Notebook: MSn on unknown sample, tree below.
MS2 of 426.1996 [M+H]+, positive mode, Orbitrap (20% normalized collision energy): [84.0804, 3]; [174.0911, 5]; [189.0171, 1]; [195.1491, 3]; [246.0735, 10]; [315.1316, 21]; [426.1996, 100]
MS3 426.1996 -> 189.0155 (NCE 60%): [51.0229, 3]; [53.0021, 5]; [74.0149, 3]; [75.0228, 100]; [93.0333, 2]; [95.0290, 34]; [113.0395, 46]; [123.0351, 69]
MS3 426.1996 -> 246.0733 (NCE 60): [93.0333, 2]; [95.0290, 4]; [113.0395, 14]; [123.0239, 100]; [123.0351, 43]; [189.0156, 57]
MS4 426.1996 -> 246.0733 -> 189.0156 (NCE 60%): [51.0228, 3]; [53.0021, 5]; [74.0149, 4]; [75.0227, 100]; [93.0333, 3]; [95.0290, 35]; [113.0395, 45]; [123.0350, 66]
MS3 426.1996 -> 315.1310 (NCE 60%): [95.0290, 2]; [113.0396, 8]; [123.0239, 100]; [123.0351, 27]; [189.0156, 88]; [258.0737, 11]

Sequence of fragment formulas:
C21H27F3N3O3+ -(C13H23N3O)-> C8H4F3O2+
C21H27F3N3O3+ -(C10H16N2O)-> C11H11F3NO2+ -(C3H7N)-> C8H4F3O2+
C21H27F3N3O3+ -(C6H9NO)-> C15H18F3N2O2+
- Top-ranked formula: C21H26F3N3O3
- Compound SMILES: O=C(c1ccccc1OC(F)(F)F)N1CCCN(C2CCN(CC3CC3)C2=O)CC1
- Any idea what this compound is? 1-(CYCLOPROPYLMETHYL)-3-{4-[2-(TRIFLUOROMETHOXY)BENZOYL]-1,4-DIAZEPAN-1-YL}PYRROLIDIN-2-ONE
